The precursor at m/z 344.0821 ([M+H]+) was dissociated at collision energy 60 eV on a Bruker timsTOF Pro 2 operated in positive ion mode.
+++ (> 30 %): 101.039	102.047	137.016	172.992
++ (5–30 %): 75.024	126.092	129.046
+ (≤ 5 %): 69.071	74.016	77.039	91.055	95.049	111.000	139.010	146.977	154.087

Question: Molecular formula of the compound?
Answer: C16H19Cl2NO3
Question: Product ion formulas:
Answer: 172.992 C8H7Cl2+; 137.016 C8H6Cl+; 102.047 C8H6+; 101.039 C8H5+; 75.024 C6H3+
Question: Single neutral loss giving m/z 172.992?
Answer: C8H13NO3
Question: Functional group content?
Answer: carboxylic acid, amide, benzene ring, aryl chloride
Question: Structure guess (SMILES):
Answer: CC(c1ccc(Cl)c(Cl)c1)N(C)C(=O)C1CCC(C(=O)O)C1
